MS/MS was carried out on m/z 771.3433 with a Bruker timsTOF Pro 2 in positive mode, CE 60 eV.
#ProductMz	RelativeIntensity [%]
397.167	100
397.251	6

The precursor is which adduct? [2M+Na]+. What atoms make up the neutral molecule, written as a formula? C19H26N4O2S.
